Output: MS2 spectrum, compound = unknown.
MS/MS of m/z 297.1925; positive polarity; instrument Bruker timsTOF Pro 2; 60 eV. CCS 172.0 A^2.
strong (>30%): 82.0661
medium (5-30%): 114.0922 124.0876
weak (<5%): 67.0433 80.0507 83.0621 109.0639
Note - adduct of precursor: [M+H]+. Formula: C14H24N4O3. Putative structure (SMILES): COCCc1cc(NC(=O)C2CC(OC)CN2C)n(C)n1.
